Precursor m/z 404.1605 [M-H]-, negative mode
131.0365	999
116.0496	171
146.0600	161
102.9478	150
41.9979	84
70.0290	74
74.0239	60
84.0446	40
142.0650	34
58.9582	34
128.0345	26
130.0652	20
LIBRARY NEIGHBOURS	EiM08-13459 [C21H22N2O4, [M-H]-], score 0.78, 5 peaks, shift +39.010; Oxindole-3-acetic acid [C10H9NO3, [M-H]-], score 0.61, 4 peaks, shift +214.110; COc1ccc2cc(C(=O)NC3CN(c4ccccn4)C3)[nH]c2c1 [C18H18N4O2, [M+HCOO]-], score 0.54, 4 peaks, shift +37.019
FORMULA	C23H23N3O4
FRAGMENTS	146.0600 C9H8NO-; 142.0650 C10H8N-; 131.0365 C8H5NO-; 116.0496 C8H6N-; 84.0446 C4H6NO-; 74.0239 C2H4NO2-; 70.0290 C3H4NO-; 41.9979 CNO-
CLASS	Organic acids and derivatives / Carboxylic acids and derivatives
SMILES	COc1ccc2c(ccn2CCC(=O)NC(Cc2c[nH]c3ccccc23)C(=O)O)c1
INSTRUMENT	Orbitrap ID-X
COLLISION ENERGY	60% (normalized)
